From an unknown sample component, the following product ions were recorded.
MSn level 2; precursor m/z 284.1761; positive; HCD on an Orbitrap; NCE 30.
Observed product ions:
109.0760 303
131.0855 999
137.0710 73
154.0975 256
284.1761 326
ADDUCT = [M+H]+
NEUTRAL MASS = 283.1685
FORMULA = C17H21N3O
GROUPS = amide, benzene ring, pyrazole
SMILES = Cc1ccc2c(c1)CCC2NC(=O)Cc1c(C)n[nH]c1C
